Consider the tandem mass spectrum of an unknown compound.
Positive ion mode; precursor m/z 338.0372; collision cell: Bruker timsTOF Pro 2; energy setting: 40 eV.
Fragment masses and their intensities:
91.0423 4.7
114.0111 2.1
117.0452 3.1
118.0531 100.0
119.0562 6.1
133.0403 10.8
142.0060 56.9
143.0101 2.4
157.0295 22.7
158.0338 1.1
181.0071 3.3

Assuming [M+H]+, what neutral mass results? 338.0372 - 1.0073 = 337.0299 Da.
Entry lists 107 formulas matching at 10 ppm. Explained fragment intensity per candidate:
C8H7F3N7O3P -0.3 ppm, 100%
C12H11N5O3S2 -1.2 ppm, 100%
C11H7N5O8 +1.4 ppm, 100%
C14H12ClN3O3S +3.4 ppm, 100%
Coverage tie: C14H12ClN3O3S and C11H7N5O8. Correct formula C14H12ClN3O3S, mass error +3.4 ppm, RDBE 10.
Candidate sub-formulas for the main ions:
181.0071 C7H5N2O2S+, loss of C7H8ClNO
142.0060 C6H5ClNO+, loss of C8H8N2O2S
118.0531 C7H6N2+, loss of C7H7ClNO3S
117.0452 C7H5N2+, loss of C7H8ClNO3S
91.0423 C6H5N+, loss of C8H8ClN2O3S
Fragment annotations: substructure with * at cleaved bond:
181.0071 *S(=O)(=O)c1c[nH]c2ncccc12
142.0060 *Nc1ccc(O*)c(Cl)c1
118.0531 *c1c[nH]c2ncccc12
117.0452 *c1c[nH]c2ncccc12
Solution: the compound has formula C14H12ClN3O3S and SMILES COc1ccc(NS(=O)(=O)c2c[nH]c3ncccc23)cc1Cl.
